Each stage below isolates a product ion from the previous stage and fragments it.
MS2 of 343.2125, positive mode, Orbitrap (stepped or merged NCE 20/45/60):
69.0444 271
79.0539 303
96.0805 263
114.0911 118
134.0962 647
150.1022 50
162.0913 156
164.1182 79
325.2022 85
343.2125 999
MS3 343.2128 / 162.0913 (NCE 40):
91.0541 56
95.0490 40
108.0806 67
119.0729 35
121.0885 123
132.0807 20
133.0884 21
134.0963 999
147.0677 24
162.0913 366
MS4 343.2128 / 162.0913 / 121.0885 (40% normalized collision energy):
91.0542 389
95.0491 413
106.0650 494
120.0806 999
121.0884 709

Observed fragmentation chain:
C19H27N4O2+, minus C9H15N3O gives C10H12NO+, minus C2HO gives C8H11N+
- Adduct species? [M+H]+
- Formula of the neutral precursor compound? C19H26N4O2
- Structure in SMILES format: Cc1cc(CCC(=O)NC2CC(Cn3cccn3)CC2O)cc(C)n1
